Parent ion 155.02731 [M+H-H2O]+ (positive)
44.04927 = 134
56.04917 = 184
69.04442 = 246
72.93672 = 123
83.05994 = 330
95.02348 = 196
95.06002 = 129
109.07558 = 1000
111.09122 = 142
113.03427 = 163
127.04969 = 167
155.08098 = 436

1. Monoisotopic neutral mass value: 172.0306
2. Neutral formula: C6H8N2O2S
3. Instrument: Orbitrap ID-X
4. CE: NCE 30%
